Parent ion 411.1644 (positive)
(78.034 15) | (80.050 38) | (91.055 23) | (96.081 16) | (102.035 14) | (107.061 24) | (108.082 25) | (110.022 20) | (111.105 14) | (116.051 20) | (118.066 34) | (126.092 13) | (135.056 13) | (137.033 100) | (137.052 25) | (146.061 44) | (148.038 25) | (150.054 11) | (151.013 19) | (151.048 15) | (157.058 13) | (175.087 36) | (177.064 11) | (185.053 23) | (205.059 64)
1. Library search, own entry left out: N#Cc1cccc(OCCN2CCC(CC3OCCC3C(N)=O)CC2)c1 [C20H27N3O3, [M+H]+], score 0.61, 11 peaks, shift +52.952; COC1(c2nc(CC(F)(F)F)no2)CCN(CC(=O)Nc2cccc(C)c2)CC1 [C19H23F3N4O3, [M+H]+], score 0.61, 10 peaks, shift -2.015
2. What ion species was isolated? [M+H]+
3. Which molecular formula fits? C19H21F3N4O3
4. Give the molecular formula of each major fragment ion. 205.059 C8H8F3N2O+, 177.064 C7H8F3N2+, 151.048 C5H6F3N2+, 137.033 C4H4F3N2+, 126.092 C7H12NO+, 111.105 C7H13N+, 96.081 C6H10N+, 91.055 C7H7+
5. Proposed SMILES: COC1(c2nc(CC(F)(F)F)no2)CCN(CCOc2cccc(C#N)c2)CC1
6. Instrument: Bruker timsTOF Pro 2
7. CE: 60 eV
8. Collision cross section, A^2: 201.7
